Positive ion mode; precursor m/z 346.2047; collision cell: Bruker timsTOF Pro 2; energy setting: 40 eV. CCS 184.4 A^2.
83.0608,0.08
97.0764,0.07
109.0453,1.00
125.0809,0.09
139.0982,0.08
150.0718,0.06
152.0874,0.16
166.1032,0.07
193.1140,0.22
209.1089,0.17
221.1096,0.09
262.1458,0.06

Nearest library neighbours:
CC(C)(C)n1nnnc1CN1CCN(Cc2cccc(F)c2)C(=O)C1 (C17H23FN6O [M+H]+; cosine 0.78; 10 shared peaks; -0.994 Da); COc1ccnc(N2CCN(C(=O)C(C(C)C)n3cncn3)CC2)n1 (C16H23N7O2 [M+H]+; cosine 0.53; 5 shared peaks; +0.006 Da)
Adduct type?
[M+H]+
Suggest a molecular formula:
C18H24FN5O
Output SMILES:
CC(C)(C)n1cc(CN2CCN(Cc3cccc(F)c3)C(=O)C2)nn1
